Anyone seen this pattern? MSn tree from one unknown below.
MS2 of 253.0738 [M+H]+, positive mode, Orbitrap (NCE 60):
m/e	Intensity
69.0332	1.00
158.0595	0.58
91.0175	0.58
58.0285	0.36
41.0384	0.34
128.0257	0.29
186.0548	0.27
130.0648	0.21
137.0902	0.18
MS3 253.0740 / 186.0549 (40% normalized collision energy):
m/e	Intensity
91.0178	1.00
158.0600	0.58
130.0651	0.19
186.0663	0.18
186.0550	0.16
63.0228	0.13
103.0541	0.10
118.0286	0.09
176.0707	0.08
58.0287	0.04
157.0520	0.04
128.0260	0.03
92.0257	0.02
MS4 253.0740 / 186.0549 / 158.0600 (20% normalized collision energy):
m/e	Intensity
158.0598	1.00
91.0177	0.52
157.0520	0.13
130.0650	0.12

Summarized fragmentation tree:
C12H14ClN2O2+, minus CH6ClN gives C11H8NO2+, minus CO gives C10H8NO+
Question: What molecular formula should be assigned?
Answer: C12H13ClN2O2
Question: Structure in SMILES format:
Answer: CNC(=O)c1ccc(Cl)c(NC(=O)C2CC2)c1
Question: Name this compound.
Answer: 4-chloro-3-(cyclopropanecarbonylamino)-N-methylbenzamide
